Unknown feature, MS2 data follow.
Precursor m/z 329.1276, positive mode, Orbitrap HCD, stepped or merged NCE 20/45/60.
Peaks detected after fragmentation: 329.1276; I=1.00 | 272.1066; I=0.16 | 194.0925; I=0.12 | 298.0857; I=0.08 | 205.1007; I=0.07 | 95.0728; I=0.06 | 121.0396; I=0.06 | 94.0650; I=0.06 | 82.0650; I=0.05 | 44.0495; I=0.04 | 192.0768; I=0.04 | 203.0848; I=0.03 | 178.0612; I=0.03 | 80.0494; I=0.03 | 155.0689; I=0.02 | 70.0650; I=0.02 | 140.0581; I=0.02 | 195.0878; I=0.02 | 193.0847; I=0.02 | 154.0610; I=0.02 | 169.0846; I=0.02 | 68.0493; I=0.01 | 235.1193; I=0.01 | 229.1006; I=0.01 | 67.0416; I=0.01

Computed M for [M+H]+: 329.1276 - 1.0073 = 328.1203
Against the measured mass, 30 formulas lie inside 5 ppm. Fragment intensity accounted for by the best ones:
C13H20N4O4S -0.6 ppm, 100%
C11H14F2N8O2 -1.4 ppm, 100%
C8H21ClN8O2S +2.0 ppm, 80%
C12H18FN6O2P -2.9 ppm, 88%
C8H15F3N8O3 -4.9 ppm, 65%
On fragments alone C13H20N4O4S and C11H14F2N8O2 are a draw. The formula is C13H20N4O4S (-0.6 ppm, RDBE 6).
Consistent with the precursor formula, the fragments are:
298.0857 C12H16N3O4S+, loss of CH5N
205.1007 C8H17N2O2S+, loss of C5H4N2O2
194.0925 C9H12N3O2+, loss of C4H9NO2S
95.0728 C6H9N+, loss of C7H12N3O4S
94.0650 C6H8N+, loss of C7H13N3O4S
For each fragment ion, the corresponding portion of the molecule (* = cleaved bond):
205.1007 *N1CC2CN(S(=O)(=O)CC)CC2C1
194.0925 *C1CN(c2cc(=O)n(C)c(=O)[nH]2)CC1*
Solution: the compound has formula C13H20N4O4S and SMILES CCS(=O)(=O)N1CC2CN(c3cc(=O)n(C)c(=O)[nH]3)CC2C1.
